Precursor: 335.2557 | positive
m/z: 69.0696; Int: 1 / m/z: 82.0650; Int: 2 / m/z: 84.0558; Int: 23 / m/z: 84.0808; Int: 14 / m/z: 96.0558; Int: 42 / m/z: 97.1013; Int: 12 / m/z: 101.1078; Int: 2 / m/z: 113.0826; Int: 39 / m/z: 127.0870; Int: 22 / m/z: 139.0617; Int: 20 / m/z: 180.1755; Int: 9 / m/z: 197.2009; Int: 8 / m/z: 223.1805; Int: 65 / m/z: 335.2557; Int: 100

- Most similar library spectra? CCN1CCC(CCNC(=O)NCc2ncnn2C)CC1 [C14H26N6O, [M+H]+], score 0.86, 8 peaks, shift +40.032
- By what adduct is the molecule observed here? [M+H]+
- Which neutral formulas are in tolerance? C17H30N6O (+0.9 ppm), C14H31FN6O2 (-2.5 ppm), C15H35N4O2P (-4.0 ppm), C16H34N2O5 (+4.9 ppm); 13 CHNOPSFCl formulas within 10 ppm
- Which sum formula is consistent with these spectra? C17H30N6O
- What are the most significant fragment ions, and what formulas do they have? 223.1805 C13H23N2O+, 113.0826 C4H9N4+, 96.0558 C4H6N3+
- Resolved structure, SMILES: CC1CCC(N2CCC(NC(=O)NCc3ncnn3C)CC2)CC1
- Instrument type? Bruker timsTOF Pro 2
- Energy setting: stepped 20/40/60 eV
- CCS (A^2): 182.9
